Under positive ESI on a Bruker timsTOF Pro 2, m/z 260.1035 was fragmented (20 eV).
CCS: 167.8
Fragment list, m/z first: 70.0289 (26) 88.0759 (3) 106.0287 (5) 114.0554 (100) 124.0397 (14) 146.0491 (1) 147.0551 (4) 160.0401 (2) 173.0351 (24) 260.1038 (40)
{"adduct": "[M+H]+", "neutral_mass": "259.0957", "formula": "C13H13N3O3", "fragments": "173.0351 C9H5N2O2+, 147.0551 C8H7N2O+, 114.0554 C5H8NO2+, 70.0289 C3H4NO+", "neutral_losses": "C4H9NO (morpholine) to 173.0351", "smiles": "O=C(c1cc(-c2cccnc2)on1)N1CCOCC1"}
